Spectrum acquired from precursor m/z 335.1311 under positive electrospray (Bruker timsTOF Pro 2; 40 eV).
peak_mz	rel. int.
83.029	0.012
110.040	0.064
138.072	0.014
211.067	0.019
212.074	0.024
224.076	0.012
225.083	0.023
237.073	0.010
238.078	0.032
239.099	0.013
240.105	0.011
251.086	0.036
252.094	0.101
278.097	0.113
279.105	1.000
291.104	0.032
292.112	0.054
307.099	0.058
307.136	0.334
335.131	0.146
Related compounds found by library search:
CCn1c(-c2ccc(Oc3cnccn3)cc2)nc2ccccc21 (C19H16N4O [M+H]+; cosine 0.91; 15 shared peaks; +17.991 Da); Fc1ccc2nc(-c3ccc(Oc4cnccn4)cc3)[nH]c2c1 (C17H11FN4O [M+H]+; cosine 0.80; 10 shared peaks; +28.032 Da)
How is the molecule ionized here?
[M+H]+
Which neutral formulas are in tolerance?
C16H24F2OS2 (+0.5 ppm), C19H15FN4O (+2.5 ppm), C13H25F3O2S2 (-2.9 ppm), C12H24F2O6S (-7.0 ppm), C16H21F3O2S (+7.1 ppm); 68 CHNOPSFCl formulas within 10 ppm
Which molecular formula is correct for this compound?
C19H15FN4O
Degree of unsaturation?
14
Annotated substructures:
benzene ring, imidazole, aryl fluoride
Predicted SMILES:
c1cc(-c2nc3ccc(F)cc3n2CC)ccc1Oc1cnccn1
